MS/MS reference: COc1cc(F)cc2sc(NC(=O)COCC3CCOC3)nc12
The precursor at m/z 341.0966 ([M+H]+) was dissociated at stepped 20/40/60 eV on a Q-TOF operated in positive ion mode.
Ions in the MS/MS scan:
83.050 3
113.995 2
141.005 3
169.000 15
184.018 10
196.011 23
199.035 9
211.034 62
239.030 8
257.040 5
269.040 3
341.097 100
CCS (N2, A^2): 172.6
